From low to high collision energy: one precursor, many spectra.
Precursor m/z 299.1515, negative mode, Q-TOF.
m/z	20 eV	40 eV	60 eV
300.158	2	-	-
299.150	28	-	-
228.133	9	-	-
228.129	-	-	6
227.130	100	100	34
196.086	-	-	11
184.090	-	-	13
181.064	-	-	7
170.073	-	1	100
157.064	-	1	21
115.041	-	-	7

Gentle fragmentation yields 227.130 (C13H15N4-) as the main ion, while stronger fragmentation makes 170.073 (C10H8N3-) the main ion.
In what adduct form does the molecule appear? [M-H]-. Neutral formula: C16H20N4O2. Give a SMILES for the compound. O=C(O)CCN1CCC(c2nc(-c3ccccc3)n[nH]2)CC1.
